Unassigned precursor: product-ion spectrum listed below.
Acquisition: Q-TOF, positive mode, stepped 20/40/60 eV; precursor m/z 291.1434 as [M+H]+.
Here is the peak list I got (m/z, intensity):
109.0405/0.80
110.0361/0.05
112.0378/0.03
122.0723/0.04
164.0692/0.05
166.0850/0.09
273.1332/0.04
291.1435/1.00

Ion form [M+H]+; neutral M computed as 291.1434 - 1.0073 = 290.1361.
My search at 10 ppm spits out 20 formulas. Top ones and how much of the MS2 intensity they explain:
C12H17F3N4O +2.3 ppm, 100%
C8H19N8O2P -2.5 ppm, 95%
C10H14N10O +3.2 ppm, 100%
C14H18N4O3 -6.1 ppm, 100%
C9H18N6O5 +7.8 ppm, 100%
Explained-intensity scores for C12H17F3N4O and C10H14N10O are indistinguishable; the molecular formula is C12H17F3N4O (+2.3 ppm, RDBE 5).
Reading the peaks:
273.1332 C12H16F3N4+, loss of water (H2O)
166.0850 C7H11F3N+, loss of C5H7N3O
164.0692 C7H9F3N+, loss of C5H9N3O
110.0361 C4H4N3O+, loss of C8H14F3N
109.0405 C5H5N2O+, loss of C7H13F3N2
The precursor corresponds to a C12H17F3N4O species with structure Cn1nccc1C(=O)NCC1CCN(CC(F)(F)F)C1.
